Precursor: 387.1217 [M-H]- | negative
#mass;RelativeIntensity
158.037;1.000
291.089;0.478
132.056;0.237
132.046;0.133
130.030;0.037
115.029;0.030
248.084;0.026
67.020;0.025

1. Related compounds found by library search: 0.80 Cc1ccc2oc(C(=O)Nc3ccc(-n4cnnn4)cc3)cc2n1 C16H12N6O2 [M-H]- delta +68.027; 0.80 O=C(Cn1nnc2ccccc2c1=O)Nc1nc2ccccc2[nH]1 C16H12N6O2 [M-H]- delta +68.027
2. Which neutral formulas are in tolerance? C20H16N6O3 (+1.5 ppm), C10H22FN6O7P (+4.7 ppm), C20H16F4N4 (-5.5 ppm), C14H20F4N2O6 (+8.3 ppm); 140 CHNOPSFCl formulas within 10 ppm
3. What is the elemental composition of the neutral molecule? C20H16N6O3
4. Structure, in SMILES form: Cc1ccc(C(=O)Nc2cccc(-n3cnnn3)c2)cc1NC(=O)c1ccco1
5. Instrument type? Bruker timsTOF Pro 2
6. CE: 40 eV
7. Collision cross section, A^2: 202.1
